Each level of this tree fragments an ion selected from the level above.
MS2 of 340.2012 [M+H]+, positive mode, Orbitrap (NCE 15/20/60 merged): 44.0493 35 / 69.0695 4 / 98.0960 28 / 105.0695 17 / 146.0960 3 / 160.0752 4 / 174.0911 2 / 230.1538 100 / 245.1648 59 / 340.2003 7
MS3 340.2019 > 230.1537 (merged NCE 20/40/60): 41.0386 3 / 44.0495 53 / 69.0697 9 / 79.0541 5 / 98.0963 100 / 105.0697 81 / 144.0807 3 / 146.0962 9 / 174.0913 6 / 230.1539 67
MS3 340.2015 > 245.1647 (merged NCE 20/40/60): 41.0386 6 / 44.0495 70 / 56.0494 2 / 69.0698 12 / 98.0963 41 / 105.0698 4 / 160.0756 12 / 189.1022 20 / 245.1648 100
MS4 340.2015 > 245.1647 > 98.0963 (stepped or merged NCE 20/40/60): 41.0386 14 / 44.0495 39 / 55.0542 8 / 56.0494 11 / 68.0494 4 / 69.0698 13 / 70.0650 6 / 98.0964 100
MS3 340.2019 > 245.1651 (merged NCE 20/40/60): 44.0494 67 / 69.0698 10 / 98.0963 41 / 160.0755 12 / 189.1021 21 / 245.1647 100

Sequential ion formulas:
C20H26N3O2+ -(C5H6N2O)-> C15H20NO+
From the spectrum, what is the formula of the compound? C20H25N3O2. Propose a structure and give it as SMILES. Cc1ccc(CC(=O)N2CCCC(COc3ncc(C)cn3)C2)cc1.
